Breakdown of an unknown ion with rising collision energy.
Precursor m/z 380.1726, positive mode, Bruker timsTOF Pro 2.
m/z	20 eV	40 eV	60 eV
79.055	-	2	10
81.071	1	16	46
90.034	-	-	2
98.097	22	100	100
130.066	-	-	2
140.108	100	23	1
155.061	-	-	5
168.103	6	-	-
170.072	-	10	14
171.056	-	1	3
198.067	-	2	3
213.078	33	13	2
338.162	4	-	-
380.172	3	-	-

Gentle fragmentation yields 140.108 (C8H14NO+) as the main ion, while stronger fragmentation makes 98.097 (C6H12N+) the main ion.
Q: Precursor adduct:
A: [M+H]+
Q: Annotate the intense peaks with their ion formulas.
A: 213.078 C11H9N4O+, 170.072 C10H8N3+, 140.108 C8H14NO+, 98.097 C6H12N+, 81.071 C6H9+
Q: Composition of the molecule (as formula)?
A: C20H21N5O3
Q: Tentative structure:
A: CC(=O)NC(c1nc(-c2ccc(Oc3ncccn3)cc2)no1)C1CCCC1
Q: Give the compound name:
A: N-[cyclopentyl({3-[4-(pyrimidin-2-yloxy)phenyl]-1,2,4-oxadiazol-5-yl})methyl]acetamide
